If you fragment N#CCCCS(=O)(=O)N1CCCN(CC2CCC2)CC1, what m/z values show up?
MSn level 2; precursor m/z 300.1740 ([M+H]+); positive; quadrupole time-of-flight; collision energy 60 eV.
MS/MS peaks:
abundant (>30%) at m/z 99.092.
less abundant (5-30%) at m/z 68.050, 70.066, 82.066, 84.081, 85.077, 96.081, 98.097, 110.097, 113.108.
low abundance (<5%) at m/z 83.061, 83.073, 98.084, 101.108, 112.113, 124.112.
Collision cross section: 168.2
